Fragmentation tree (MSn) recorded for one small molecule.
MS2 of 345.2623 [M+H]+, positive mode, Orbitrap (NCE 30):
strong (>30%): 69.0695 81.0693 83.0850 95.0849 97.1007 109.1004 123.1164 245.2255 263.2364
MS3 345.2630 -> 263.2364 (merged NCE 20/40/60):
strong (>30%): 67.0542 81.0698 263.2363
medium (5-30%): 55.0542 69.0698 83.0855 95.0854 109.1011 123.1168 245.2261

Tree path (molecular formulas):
C19H37O5+ -(CH6O4)-> C18H31O+
FORMULA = C19H36O5
NAME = bempedoic acid
SMILES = CC(C)(CCCCCC(O)CCCCCC(C)(C)C(=O)O)C(=O)O
